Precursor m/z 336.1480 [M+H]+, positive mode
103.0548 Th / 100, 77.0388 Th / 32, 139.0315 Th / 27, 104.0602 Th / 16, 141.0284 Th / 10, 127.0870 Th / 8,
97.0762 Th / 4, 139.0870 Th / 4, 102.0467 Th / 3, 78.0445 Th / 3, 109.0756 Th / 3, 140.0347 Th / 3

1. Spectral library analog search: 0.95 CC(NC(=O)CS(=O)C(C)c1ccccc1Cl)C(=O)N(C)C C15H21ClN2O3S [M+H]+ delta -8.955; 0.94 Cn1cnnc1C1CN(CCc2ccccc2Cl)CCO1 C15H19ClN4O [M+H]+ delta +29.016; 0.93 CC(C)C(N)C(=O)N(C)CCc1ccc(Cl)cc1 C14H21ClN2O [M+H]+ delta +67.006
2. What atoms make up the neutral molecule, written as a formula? C17H22ClN3O2
3. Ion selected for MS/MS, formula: C17H23ClN3O2+
4. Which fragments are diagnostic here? 77.0388 = phenyl
5. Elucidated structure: Cc1nn(C)c(C)c1OCC(=O)N(C)C(C)c1ccc(Cl)cc1
6. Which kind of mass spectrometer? Bruker timsTOF Pro 2
7. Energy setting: 60 eV
8. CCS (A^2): 176.3
